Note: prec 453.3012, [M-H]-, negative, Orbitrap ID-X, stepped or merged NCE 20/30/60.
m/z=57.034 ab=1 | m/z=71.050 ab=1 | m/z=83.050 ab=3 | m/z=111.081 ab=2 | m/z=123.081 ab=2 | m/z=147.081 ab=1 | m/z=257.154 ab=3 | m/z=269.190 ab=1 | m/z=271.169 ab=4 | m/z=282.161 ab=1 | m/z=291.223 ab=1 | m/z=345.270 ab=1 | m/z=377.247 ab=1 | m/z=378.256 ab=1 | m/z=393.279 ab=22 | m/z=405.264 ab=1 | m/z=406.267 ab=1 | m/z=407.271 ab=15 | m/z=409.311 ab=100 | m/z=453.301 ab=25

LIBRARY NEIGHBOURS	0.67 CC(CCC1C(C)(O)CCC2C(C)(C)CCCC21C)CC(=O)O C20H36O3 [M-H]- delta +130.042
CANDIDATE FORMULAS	C20H44FN4O4P (+0.1 ppm), C29H42O4 (+0.4 ppm), C22H48ClN2O3P (-1.4 ppm), C24H45F3O2S (-1.7 ppm), C24H42F4O3 (+3.2 ppm); 28 CHNOPSFCl formulas within 5 ppm
FORMULA	C29H42O4
PRECURSOR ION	C29H41O4-
NEUTRAL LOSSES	CO2 (carbon dioxide) to 409.311
CLASS	Steroids and steroid derivatives
NP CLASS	Terpenoids; Steroids; Ergostane steroids
GROUPS	carboxylic acid, ketone, steroid-type tetracycle
NAME	Antcin A
SMILES	C1(=O)CC2(C)C(CCC2C(C)CCC(=C)C(C)C(=O)O)C2=C1C1(C)CCC(=O)C(C)C1CC2
MAIN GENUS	Taiwanofungus
